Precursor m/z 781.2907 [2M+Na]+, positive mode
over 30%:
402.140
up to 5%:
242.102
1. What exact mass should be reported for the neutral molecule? 379.1508
2. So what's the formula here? C19H20F3N3O2
3. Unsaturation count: 10
4. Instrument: Bruker timsTOF Pro 2
5. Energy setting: 60 eV
6. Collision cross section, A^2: 257.4
